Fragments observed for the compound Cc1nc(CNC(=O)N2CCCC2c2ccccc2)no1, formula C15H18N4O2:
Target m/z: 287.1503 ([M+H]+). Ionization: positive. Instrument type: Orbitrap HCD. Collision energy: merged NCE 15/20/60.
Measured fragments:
intense (over 30%): m/z 91.054 [C7H7+] 114.066 [C4H8N3O+] 131.086 [C10H11+] 174.091 [C11H12NO+] 287.150 [C15H19N4O2+]
moderate (5 to 30%): m/z 69.034 [C4H5O+] 105.033 116.062 [C9H8+] 129.070 [C10H9+] 192.102
faint (up to 5%): m/z 95.049 103.054 [C8H7+] 106.065 [C7H8N+] 115.055 [C9H7+] 117.102 146.097 [C10H12N+]
